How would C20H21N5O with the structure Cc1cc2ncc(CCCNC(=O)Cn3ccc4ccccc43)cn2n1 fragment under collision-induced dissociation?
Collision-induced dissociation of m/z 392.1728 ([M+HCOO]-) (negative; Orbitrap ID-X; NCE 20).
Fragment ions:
m/z 346.166 I 100 C20H20N5O-
m/z 173.071 I 5
m/z 160.087 I 12 C9H10N3-
m/z 44.998 I 43
